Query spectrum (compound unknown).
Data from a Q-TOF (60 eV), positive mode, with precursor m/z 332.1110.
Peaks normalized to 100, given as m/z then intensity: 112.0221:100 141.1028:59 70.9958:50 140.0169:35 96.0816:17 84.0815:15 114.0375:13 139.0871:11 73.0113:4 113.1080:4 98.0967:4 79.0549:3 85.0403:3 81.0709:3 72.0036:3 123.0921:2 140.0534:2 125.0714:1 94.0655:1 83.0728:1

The [M+H]+ assignment implies a neutral mass of 332.1110 - 1.0073 = 331.1037 Da.
64 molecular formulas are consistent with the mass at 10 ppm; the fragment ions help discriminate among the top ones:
C8H16F3N7O2S -0.3 ppm, 100%
C11H18FN7S2 -3.6 ppm, 100%
C13H21N3O3S2 +3.9 ppm, 100%
Coverage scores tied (C13H21N3O3S2, C11H18FN7S2); formula set to C13H21N3O3S2 (+3.9 ppm, RDBE 5).
How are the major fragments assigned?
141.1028 C7H13N2O+, loss of C6H9NO2S2
140.0169 C6H6NOS+, loss of C7H16N2O2S
112.0221 C5H6NS+, loss of C8H16N2O3S
96.0816 C6H10N+, loss of C7H12N2O3S2
84.0815 C5H10N+, loss of C8H12N2O3S2; tetrahydropyridinium (piperidine type)
Annotated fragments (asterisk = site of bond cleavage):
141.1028 *NCC1CCCCN1C(*)=O
140.0169 *C(=O)c1sc(C)nc1C
112.0221 *c1sc(C)nc1C
96.0816 *CC1CCCCN1*
Identified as C1(CNS(C)(=O)=O)CCCCN1C(=O)c1sc(C)nc1C (molecular formula C13H21N3O3S2).
